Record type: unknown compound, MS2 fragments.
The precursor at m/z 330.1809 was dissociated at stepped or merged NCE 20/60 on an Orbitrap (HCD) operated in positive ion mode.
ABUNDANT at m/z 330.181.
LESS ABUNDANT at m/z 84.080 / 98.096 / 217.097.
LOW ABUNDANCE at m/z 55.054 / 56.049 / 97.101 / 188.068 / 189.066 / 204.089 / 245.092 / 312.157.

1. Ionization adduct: [M+H]+
2. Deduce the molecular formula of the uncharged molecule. C18H23N3O3
3. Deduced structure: CCc1nc2cc3c(cc2n1CC(=O)N1CCCCC1)OCCO3
